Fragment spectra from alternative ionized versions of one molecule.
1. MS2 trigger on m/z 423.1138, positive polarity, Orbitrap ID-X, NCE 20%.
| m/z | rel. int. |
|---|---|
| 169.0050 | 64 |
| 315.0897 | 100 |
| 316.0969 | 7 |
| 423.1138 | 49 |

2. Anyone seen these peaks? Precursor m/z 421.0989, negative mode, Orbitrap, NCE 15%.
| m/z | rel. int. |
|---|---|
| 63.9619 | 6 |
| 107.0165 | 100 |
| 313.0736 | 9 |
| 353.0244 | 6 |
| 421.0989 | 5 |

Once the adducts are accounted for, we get 422.1065 from 423.1138 as [M+H]+, 422.1062 from 421.0989 as [M-H]-.
- Top-ranked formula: C20H23ClN2O4S
- Major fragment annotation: from the [M-H]- precursor, 313.0736 C17H14ClN2O2-; 107.0165 C3H7O2S-; 63.9619 O2S-
- Translate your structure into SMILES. CCCS(=O)(=O)N1CCCc2cc(NC(=O)c3cc(Cl)ccc3OC)ccc21
